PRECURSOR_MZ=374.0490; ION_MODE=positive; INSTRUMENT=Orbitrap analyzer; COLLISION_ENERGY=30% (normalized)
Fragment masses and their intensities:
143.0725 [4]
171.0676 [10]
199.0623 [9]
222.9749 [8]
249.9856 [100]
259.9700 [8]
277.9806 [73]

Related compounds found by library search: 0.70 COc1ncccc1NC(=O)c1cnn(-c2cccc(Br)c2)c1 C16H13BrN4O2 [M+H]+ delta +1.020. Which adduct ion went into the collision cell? [M+H]+. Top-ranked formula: C17H16BrN3O2. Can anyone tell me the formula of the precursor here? C17H17BrN3O2+. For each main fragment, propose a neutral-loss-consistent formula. 277.9806 C12H9BrNO2+; 249.9856 C11H9BrNO+; 171.0676 C11H9NO+. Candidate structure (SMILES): Cc1cc(C)n(Cc2ccc(C(=O)Nc3cccc(Br)c3)o2)n1.
